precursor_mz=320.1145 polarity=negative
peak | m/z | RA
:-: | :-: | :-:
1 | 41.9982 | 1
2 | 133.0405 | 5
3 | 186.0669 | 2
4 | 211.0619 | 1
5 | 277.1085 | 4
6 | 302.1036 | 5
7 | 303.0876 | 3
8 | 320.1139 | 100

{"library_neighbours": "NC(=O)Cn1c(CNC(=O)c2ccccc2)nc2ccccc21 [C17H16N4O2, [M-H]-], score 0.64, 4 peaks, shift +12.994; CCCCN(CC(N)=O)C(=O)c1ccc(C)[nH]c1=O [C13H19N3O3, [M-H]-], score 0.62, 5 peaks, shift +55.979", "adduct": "[M-H]-", "candidate_formulas": "C12H15F4N5O (+1.6 ppm), C16H19NO6 (+1.7 ppm), C17H15N5O2 (-2.5 ppm), C9H17ClFN9O (-3.4 ppm), C10H20N5O5P (+4.9 ppm); 21 CHNOPSFCl formulas within 5 ppm", "formula": "C17H15N5O2", "fragments": "302.1036 C17H12N5O-; 277.1085 C16H13N4O-; 133.0405 C7H5N2O-", "neutral_losses": "H2O (water) to 302.1036; CHNO (isocyanic acid) to 277.1085", "rdbe": "13", "groups": "amide, phenol, aniline nitrogen, benzene ring, pyrimidine", "smiles": "NC(=O)c1ccccc1Nc1ccnc(Nc2cccc(O)c2)n1", "instrument": "Orbitrap ID-X", "collision_energy": "NCE 20"}
